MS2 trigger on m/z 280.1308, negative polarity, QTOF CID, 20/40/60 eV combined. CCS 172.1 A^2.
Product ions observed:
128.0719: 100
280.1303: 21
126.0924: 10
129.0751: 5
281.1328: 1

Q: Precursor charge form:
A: [M-H]-
Q: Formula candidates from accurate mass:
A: C13H19N3O4 (+1.9 ppm), C8H20ClN7O2 (+4.9 ppm), C11H16FN7O (-7.0 ppm), C13H20ClN5 (-9.4 ppm); 16 CHNOPSFCl formulas within 10 ppm
Q: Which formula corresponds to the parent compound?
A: C13H19N3O4
Q: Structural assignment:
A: Cc1noc(CCCC(=O)N2CCCCC2C(=O)O)n1
